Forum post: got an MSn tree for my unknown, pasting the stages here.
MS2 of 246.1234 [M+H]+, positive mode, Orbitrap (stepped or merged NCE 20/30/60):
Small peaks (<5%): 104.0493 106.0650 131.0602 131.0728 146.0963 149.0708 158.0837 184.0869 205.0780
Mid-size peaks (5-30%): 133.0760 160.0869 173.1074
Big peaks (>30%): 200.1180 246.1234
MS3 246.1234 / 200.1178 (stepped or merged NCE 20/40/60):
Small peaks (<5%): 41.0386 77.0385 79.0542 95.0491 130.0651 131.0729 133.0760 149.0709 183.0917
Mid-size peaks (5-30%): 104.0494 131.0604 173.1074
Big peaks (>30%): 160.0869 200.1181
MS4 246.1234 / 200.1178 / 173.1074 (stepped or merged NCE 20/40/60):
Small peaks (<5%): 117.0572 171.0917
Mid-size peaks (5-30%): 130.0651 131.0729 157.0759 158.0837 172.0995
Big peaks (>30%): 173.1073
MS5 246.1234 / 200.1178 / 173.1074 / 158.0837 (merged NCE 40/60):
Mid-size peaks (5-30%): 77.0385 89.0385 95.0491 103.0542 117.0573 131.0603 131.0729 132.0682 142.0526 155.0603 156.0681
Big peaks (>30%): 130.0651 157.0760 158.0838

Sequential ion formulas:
C13H16N3O2+, minus CH2O2 gives C12H14N3+, minus CHN gives C11H13N2+, minus CH3 gives C10H10N2+
Formula: C13H15N3O2
Smiles: Cc1cc(C)c2c(C3CC3)nn(CC(=O)O)c2n1
